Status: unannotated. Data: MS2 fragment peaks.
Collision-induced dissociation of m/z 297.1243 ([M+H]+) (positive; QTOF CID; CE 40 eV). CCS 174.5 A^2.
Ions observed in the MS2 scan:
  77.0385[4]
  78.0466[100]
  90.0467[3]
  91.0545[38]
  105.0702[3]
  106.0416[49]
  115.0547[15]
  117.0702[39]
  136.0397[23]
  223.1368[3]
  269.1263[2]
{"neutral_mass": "296.1161", "precursor_ion": "C17H17N2O3+", "diagnostic_ions": "91.0545 = benzyl/tropylium; 77.0385 = phenyl", "formula": "C17H16N2O3", "rdbe": "11", "smiles": "c1ccccc1C1(C(=O)NCc2ccc([N+](=O)[O-])cc2)CC1"}
